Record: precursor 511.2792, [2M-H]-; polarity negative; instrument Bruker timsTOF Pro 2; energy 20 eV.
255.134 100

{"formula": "C12H20N2O4"}
